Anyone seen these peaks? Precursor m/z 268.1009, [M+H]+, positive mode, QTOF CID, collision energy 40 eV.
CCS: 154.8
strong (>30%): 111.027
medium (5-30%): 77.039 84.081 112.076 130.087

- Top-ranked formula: C13H17NO3S
- Predicted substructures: carboxylic acid; amide; piperidine; thiophene
- Identify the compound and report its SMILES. CC(C(=O)N1CCCC(C(=O)O)C1)c1cccs1
